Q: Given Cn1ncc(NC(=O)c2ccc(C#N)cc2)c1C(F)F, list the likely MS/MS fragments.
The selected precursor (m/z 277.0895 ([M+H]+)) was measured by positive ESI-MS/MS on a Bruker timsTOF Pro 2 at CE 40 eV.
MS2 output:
1) 102.0339 [53]
2) 130.0292 [100]
3) 130.0404 [13]
4) 134.0354 [17]
5) 141.0454 [21]
6) 168.0564 [18]
7) 196.0513 [13]
8) 237.0781 [14]
